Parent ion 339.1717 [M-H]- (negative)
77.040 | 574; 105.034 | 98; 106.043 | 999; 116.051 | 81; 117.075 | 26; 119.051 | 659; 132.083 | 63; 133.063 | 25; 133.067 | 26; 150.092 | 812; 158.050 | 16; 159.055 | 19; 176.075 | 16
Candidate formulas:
C11H26FN6O3P (+0.5 ppm), C20H24N2O3 (+0.8 ppm), C20H24F4 (-7.2 ppm); 42 CHNOPSFCl formulas within 10 ppm
Give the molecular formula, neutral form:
C20H24N2O3
Top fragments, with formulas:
150.092 C9H12NO-, 119.051 C8H7O-, 106.043 C7H6O-
Structure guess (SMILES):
O=C(NCCCc1ccc(O)cc1)NC1CCOC1c1ccccc1
Instrument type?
Bruker timsTOF Pro 2
Which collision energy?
60 eV
Collision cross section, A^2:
182.9
